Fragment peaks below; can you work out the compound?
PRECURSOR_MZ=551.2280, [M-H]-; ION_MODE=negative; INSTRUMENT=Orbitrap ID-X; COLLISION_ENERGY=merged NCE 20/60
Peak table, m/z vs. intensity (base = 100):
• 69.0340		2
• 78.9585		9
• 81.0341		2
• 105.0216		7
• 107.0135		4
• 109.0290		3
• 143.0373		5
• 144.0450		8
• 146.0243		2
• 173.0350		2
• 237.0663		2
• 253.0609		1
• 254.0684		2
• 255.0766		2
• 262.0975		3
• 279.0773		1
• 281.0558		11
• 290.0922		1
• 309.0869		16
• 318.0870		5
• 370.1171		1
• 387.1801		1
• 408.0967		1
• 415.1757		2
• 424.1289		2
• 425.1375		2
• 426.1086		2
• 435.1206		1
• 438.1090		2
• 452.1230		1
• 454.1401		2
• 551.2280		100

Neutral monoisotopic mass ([M-H]-): 551.2280 + 1.0073 = 552.2353 Da
My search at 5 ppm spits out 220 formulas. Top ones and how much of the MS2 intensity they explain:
C22H33ClF4N8O2 +0.3 ppm, 87%
C23H37ClF3N6O2P -0.6 ppm, 87%
C26H41N4O3PS2 -0.9 ppm, 89%
C24H37Cl2F3N6O -0.9 ppm, 84%
C32H32N4O5 -3.6 ppm, 91%
Coverage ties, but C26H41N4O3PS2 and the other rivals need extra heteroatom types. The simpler C32H32N4O5 is right (-3.6 ppm; RDBE 19).
Annotated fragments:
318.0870 C18H12N3O3-, loss of C14H19NO2
309.0869 C17H13N2O4-, loss of C15H18N2O
281.0558 C15H9N2O4-, loss of C17H22N2O
144.0450 C9H6NO-, loss of C23H25N3O4
107.0135 C6H3O2-, loss of C26H28N4O3
Substructure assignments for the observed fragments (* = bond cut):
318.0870 *Oc1ccc2cc(C(=O)Nc3cc(NC(*)=O)ccc3C)ccc2n1
309.0869 *C(=O)Nc1cc(NC(=O)c2ccc3c(c2)OCCO3)ccc1C
144.0450 *Oc1ccc2cc(*)ccc2n1
In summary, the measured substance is Cc1ccc(NC(=O)c2ccc3c(c2)OCCO3)cc1NC(=O)c1ccc2nc(OCCN3CCCC3)ccc2c1, of composition C32H32N4O5.
